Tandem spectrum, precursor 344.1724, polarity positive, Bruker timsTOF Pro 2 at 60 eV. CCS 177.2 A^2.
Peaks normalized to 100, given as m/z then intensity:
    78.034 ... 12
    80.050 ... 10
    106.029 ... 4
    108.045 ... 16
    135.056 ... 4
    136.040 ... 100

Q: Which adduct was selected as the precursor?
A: [M+H]+
Q: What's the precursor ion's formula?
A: C17H22N5O3+
Q: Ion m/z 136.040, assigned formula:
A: C7H6NO2+
Q: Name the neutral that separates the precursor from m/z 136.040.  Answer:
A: C10H16N4O
Q: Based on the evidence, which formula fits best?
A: C17H21N5O3
Q: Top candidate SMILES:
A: c1cc(C(=O)N2CCN(c3nccc(OCC)n3)CC2)c(=O)n(C)c1
